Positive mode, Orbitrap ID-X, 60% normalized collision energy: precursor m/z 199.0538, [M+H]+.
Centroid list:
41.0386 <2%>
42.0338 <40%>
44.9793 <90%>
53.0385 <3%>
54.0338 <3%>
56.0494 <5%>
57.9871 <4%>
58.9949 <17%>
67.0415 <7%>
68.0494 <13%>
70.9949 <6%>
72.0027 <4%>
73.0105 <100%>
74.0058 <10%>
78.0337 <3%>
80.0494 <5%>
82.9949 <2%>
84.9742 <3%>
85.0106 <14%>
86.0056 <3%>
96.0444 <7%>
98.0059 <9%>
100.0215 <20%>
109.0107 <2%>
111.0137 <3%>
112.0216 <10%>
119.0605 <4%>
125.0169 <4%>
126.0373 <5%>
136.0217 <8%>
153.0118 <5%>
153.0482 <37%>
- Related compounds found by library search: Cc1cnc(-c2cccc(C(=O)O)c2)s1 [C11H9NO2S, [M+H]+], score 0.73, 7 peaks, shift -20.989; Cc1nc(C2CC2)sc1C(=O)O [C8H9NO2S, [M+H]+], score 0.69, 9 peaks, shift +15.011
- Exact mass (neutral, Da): 198.0463
- Formula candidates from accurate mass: C6H4F2N6 (-0.1 ppm), C8H10N2O2S (+1.1 ppm), C8H7F5 (-1.4 ppm), C16H6 (-2.2 ppm), C7H12ClFO3 (+3.1 ppm); 7 CHNOPSFCl formulas within 5 ppm
- Predicted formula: C8H10N2O2S
- Peak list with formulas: 153.0482 C7H9N2S+, 153.0118 C6H5N2OS+, 136.0217 C7H6NS+, 125.0169 C5H5N2S+, 100.0215 C4H6NS+, 98.0059 C4H4NS+, 56.0494 C3H6N+, 42.0338 C2H4N+
- Annotated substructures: carboxylic acid
- SMILES: Cc1nsc(NC2CC2)c1C(=O)O
